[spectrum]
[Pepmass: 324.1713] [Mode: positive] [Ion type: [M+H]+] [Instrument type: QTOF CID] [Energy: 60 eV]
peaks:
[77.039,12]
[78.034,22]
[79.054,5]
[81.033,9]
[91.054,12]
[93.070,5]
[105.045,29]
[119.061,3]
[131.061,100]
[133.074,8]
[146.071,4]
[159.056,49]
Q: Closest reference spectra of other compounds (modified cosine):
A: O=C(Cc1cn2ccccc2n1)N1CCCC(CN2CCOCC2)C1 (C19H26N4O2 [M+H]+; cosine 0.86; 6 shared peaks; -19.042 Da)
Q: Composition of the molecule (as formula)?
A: C19H21N3O2
Q: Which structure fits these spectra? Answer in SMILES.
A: CC1CCN(Cc2cc(=O)n3ccccc3n2)C(c2ccco2)C1
Q: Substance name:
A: 2-{[2-(furan-2-yl)-4-methylpiperidin-1-yl]methyl}-4H-pyrido[1,2-a]pyrimidin-4-one
